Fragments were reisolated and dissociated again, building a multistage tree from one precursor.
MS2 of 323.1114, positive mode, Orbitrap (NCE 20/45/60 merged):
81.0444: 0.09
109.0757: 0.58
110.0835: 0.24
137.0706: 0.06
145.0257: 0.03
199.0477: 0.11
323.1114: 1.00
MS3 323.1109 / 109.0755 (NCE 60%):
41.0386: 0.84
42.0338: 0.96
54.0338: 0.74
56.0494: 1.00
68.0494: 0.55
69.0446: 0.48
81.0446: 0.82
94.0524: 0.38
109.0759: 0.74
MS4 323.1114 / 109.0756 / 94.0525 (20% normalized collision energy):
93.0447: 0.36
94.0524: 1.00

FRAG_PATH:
C15H14F3N4O+, minus C9H5F3N2O gives C6H9N2+, minus CH3 gives C5H6N2+
{"adduct": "[M+H]+", "formula": "C15H13F3N4O", "smiles": "CCc1nccn1Cc1nc(-c2cccc(C(F)(F)F)c2)no1", "name": "5-[(2-ethyl-1H-imidazol-1-yl)methyl]-3-[3-(trifluoromethyl)phenyl]-1,2,4-oxadiazole"}
